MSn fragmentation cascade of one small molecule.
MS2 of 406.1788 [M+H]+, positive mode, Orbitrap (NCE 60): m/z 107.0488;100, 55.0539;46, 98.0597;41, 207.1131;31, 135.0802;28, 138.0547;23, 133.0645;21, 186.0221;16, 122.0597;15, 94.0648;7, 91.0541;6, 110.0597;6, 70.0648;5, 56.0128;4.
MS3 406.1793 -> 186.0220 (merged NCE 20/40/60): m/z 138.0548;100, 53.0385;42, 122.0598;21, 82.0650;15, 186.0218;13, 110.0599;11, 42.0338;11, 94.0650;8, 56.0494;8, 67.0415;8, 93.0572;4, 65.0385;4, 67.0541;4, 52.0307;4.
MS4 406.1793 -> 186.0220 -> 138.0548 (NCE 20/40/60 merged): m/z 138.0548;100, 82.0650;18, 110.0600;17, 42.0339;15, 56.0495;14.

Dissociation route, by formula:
C20H28N3O4S+ -(C13H20N2O)-> C7H8NO3S+ -(OS)-> C7H8NO2+
{"formula": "C20H27N3O4S", "smiles": "CCOc1ccc(CNS(=O)(=O)c2cc(C(=O)N3CCCC3)n(C)c2C)cc1", "name": "N-[(4-ETHOXYPHENYL)METHYL]-1,2-DIMETHYL-5-(PYRROLIDINE-1-CARBONYL)-1H-PYRROLE-3-SULFONAMIDE"}
